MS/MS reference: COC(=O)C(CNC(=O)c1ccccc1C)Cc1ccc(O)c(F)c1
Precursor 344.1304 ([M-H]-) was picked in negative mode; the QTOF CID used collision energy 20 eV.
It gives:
134.061,"100"
165.036,"6"
209.061,"5"
344.132,"17"
